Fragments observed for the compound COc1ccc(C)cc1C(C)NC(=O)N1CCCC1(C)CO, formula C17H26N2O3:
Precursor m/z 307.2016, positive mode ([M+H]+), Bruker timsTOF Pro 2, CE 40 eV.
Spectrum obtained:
(91.055,16)
(93.070,3)
(98.097,10)
(99.081,13)
(104.063,2)
(116.107,15)
(117.070,16)
(119.086,45)
(133.065,2)
(134.073,19)
(142.088,2)
(149.096,100)
